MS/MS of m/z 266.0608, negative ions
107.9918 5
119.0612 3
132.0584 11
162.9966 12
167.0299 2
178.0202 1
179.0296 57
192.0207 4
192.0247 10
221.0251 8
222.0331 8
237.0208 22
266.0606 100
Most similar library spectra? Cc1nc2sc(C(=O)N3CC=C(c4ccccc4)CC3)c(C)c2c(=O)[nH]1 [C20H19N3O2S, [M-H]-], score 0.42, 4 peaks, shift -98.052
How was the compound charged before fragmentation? [M-H]-
What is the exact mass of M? 267.0678
What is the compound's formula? C11H13N3O3S
Precursor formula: C11H12N3O3S-
What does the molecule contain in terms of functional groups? amide; thiophene; pyrimidine
Inferred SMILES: CCONC(=O)c1sc2ncn(C)c(=O)c2c1C
Which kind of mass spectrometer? Bruker timsTOF Pro 2
Collision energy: 20 eV
Collision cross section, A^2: 162.9
